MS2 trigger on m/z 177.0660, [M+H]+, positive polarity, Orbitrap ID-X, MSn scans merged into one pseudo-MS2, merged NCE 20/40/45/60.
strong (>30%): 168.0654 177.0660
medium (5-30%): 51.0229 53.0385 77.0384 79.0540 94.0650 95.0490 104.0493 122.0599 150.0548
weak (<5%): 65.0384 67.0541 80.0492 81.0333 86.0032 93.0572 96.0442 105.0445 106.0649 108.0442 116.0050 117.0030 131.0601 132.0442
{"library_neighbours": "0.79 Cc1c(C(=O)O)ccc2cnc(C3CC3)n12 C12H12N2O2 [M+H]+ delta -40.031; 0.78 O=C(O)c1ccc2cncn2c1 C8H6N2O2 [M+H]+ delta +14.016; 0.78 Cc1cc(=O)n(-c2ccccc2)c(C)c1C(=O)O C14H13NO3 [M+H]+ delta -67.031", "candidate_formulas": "C9H8N2O2 (+0.8 ppm)", "formula": "C9H8N2O2", "smiles": "Cc1c(C(=O)O)ccc2cncn12"}
